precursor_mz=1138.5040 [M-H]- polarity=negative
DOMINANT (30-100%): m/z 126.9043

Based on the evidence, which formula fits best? C20H14I6N2O6. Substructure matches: carboxylic acid; amide; benzene ring. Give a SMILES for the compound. O=C(CCCCC(=O)Nc1c(I)cc(I)c(C(=O)O)c1I)Nc1c(I)cc(I)c(C(=O)O)c1I. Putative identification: Iodipamide. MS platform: Orbitrap ID-X. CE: merged NCE 15/20/60.
